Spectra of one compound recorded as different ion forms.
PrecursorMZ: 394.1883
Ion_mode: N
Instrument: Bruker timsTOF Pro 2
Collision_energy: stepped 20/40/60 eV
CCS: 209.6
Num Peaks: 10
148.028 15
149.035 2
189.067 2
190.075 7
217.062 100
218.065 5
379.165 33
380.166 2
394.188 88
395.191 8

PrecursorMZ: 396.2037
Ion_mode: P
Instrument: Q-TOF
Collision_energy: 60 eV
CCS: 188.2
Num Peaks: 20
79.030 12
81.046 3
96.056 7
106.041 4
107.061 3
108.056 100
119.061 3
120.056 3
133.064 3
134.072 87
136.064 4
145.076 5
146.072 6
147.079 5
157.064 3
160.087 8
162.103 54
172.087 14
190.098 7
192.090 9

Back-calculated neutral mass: 395.1956 from 394.1883 as [M-H]-, 395.1964 from 396.2037 as [M+H]+.
Formula: C21H25N5O3
Fragments: from the [M+H]+ precursor, 172.087 C10H10N3+, 162.103 C9H12N3+, 134.072 C7H8N3+, 108.056 C5H6N3+, 79.030 C4H3N2+
Smiles: COc1ccc(NC(=O)C2CCN(c3ncccn3)CC2)cc1N1CCCC1=O
